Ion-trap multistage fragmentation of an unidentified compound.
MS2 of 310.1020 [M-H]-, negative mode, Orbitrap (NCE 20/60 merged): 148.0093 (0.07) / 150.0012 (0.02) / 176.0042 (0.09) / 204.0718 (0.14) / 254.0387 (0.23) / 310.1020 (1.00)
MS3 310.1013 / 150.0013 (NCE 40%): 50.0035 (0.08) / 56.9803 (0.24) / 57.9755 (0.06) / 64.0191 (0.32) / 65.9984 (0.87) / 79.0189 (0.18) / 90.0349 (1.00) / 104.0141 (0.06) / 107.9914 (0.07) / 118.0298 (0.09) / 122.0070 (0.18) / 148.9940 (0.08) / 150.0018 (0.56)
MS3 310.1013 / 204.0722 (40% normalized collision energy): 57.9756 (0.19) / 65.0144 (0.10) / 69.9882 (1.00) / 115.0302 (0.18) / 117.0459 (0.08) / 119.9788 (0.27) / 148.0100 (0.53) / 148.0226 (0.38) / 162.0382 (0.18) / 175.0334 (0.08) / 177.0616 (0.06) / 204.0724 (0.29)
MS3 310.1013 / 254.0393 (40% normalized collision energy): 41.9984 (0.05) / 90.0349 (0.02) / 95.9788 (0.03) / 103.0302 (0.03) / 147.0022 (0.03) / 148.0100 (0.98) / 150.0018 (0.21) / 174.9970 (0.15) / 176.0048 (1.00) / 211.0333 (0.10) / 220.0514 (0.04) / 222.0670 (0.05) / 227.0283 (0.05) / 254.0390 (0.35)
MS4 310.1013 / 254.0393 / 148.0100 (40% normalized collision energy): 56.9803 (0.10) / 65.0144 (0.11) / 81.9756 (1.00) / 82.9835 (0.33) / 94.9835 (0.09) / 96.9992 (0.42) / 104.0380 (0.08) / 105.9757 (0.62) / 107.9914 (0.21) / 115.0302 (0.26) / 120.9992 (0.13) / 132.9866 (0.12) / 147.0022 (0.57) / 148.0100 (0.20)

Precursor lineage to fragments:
C17H16N3OS-, minus C6H4NO gives C11H12N2S-
C17H16N3OS-, minus C4H8 gives C13H8N3OS-, minus C6H4NO gives C7H4N2S-
FORMULA	C17H17N3OS
SMILES	CCC1CCc2c(sc(NC(=O)c3ccncc3)c2C#N)C1
NAME	N-(3-cyano-6-ethyl-4,5,6,7-tetrahydro-1-benzothiophen-2-yl)pyridine-4-carboxamide
